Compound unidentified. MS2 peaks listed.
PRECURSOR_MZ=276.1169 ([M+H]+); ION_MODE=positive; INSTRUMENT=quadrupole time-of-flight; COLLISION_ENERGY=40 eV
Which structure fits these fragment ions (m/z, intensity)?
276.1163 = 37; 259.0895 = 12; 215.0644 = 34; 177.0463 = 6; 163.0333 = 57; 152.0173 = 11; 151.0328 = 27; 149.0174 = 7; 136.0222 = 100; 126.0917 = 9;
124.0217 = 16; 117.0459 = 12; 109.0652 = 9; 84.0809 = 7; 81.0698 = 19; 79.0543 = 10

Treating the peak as [M+H]+ leaves a neutral of 276.1169 - 1.0073 = 275.1096 Da.
My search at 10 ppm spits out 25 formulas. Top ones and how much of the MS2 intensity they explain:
C14H17N3OS +1.4 ppm, 98%
C11H18FN3O2S -2.7 ppm, 79%
C12H22NO2PS -4.6 ppm, 98%
C11H15F2N3O3 +5.4 ppm, 98%
C7H14FN9S +7.0 ppm, 98%
Fragment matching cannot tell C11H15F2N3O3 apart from C14H17N3OS; the correct formula is C14H17N3OS (+1.4 ppm, RDBE 8).
Product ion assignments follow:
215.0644 C12H11N2S+, loss of C2H7NO
163.0333 C8H7N2S+, loss of C6H11NO
151.0328 C7H7N2S+, loss of C7H11NO
136.0222 C7H6NS+, loss of C7H12N2O
81.0698 C6H9+, loss of C8H9N3OS
Assign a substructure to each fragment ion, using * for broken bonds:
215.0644 *C1CCN(c2snc3ccccc23)CC1
151.0328 *N(*)c1snc2ccccc12
136.0222 *c1snc2ccccc12
Match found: C14H17N3OS / NC(=O)CC1CCN(c2snc3ccccc23)CC1
